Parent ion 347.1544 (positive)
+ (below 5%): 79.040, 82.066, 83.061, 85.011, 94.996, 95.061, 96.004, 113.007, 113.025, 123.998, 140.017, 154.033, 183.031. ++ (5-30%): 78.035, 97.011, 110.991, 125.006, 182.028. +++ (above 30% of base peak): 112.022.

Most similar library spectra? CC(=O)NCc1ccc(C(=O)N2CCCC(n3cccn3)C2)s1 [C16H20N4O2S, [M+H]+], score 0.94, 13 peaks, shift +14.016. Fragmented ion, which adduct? [M+H]+. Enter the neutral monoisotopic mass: 346.1463. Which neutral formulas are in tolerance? C14H29ClFO4P (-1.4 ppm), C17H22N4O2S (+2.2 ppm), C11H22ClF3N6O (-7.1 ppm); 68 CHNOPSFCl formulas within 10 ppm. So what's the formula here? C17H22N4O2S. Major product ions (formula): 112.022 C5H6NS+, 110.991 C5H3OS+, 78.035 C5H4N+. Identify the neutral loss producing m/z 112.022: C12H17N3O2. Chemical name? N-({5-[3-(4-methyl-1H-pyrazol-1-yl)piperidine-1-carbonyl]thiophen-2-yl}methyl)acetamide. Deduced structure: CC(=O)NCc1ccc(C(=O)N2CCCC(n3cc(C)cn3)C2)s1. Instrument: Bruker timsTOF Pro 2. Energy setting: 60 eV. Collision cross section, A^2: 185.6.
